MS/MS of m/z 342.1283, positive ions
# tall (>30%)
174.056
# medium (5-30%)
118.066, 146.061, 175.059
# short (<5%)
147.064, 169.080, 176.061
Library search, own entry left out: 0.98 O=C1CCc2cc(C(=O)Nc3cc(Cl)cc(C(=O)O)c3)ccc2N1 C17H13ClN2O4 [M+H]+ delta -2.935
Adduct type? [M+H]+
What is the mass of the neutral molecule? 341.1198
Formula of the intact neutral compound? C18H19N3O2S
What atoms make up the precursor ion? C18H20N3O2S+
Known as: N-(6-methyl-4,5,6,7-tetrahydro-1,3-benzothiazol-2-yl)-2-oxo-1,2,3,4-tetrahydroquinoline-6-carboxamide
Please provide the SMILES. CC1CCc2nc(NC(=O)c3ccc4c(c3)CCC(=O)N4)sc2C1
Instrument: Bruker timsTOF Pro 2
Collision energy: 40 eV
CCS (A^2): 189.3
